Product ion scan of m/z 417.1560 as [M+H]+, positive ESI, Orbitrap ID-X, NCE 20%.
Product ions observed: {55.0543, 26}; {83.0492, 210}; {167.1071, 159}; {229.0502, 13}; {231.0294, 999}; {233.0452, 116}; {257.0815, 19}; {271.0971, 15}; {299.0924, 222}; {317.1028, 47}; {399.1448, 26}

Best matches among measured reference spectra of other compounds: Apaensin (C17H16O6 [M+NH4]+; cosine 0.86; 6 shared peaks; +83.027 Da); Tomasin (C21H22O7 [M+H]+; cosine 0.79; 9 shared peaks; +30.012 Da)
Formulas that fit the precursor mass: C11H23F3N10S2 (-3.2 ppm), C9H22F5N8O3P (+3.5 ppm), C17H30F2O5S2 (-3.7 ppm), C13H26F6N4S2 (-3.8 ppm), C22H24O8 (+3.9 ppm); 92 CHNOPSFCl formulas within 5 ppm
Deduce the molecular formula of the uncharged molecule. C22H24O8
Exercise: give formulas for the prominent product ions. 299.0924 C17H15O5+, 233.0452 C12H9O5+, 231.0294 C12H7O5+, 167.1071 C10H15O2+, 83.0492 C5H7O+
Neutral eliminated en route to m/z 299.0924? C5H10O3
Superclass/class: Coumarins and derivatives / Furanocoumarins
Putative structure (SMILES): CC=C(C)C(=O)OC(COc1c2occc2c(OC)c2ccc(=O)oc12)C(C)(C)O
Q: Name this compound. [3-Hydroxy-1-(4-methoxy-7-oxofuro[3,2-g]chromen-9-yl)oxy-3-methylbutan-2-yl] (E)-2-methylbut-2-enoate
